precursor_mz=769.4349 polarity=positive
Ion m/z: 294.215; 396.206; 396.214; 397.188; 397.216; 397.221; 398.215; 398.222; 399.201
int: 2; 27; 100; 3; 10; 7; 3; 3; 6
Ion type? [2M+Na]+
What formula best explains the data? C18H27N7O2
MS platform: Bruker timsTOF Pro 2
Collision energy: 40 eV
